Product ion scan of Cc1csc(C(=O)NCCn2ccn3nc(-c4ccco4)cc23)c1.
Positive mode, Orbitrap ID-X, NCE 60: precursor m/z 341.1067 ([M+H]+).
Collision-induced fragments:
over 30%: 125.005 [C6H5OS+] | 5 to 30%: 81.044	119.060 [C7H7N2+]	146.071 [C8H8N3+]	168.047 [C8H10NOS+]	172.087 [C10H10N3+]	174.066 [C9H8N3O+] | up to 5%: 147.055	187.098 [C10H11N4+]
